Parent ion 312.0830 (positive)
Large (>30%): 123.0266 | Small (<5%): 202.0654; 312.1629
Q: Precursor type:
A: [M+H]+
Q: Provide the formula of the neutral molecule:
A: C13H17N3O2S2
Q: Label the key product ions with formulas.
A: 202.0654 C7H12N3O2S+, 123.0266 C7H7S+
Q: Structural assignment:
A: O=C(N1CCSC(c2cccs2)CC1)N1CCNC1=O
Q: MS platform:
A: Orbitrap ID-X
Q: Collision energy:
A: NCE 15
